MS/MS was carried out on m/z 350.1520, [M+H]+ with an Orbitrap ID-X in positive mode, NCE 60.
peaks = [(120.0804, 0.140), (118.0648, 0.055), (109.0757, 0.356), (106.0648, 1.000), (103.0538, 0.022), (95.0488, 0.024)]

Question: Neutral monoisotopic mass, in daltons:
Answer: 349.1460
Question: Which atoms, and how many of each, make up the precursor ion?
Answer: C17H24N3O3S+
Question: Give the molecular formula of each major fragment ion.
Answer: 120.0804 C8H10N+; 109.0757 C6H9N2+; 106.0648 C7H8N+
Question: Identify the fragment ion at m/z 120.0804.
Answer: C8H10N+
Question: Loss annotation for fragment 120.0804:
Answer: C9H14N2O3S
Question: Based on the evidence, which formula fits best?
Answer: C17H23N3O3S
Question: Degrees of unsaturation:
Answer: 8
Question: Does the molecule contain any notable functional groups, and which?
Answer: alcohol; aniline nitrogen; sulfonamide; benzene ring; pyrazole
Question: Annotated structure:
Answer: Cn1cc(S(=O)(=O)N(CCO)c2ccccc2)c(C2CCCC2)n1
